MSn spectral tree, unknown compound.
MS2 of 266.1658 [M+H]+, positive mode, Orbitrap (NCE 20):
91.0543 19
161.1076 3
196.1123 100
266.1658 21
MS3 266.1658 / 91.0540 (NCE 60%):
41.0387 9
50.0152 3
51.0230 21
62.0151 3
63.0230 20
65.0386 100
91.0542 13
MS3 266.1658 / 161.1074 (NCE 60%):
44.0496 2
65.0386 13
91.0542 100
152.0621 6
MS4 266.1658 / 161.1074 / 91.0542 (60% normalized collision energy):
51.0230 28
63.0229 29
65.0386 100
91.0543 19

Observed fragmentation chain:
C17H20N3+, minus C10H13N3 gives C7H7+
C17H20N3+, minus C7H7N gives C10H13N2+, minus C3H6N2 gives C7H7+
{"formula": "C17H19N3", "smiles": "c1ccc(CN(CC2=NCCN2)c2ccccc2)cc1", "name": "antazoline"}
